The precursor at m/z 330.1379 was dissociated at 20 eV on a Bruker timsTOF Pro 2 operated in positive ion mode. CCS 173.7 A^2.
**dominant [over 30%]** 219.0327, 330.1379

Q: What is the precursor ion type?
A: [M+H]+
Q: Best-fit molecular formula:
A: C18H20ClN3O
Q: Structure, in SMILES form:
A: Cn1cc(C(=O)N2CCCC3(CC3)C2)c(-c2ccccc2Cl)n1
Q: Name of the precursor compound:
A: 5-[3-(2-chlorophenyl)-1-methyl-1H-pyrazole-4-carbonyl]-5-azaspiro[2.5]octane
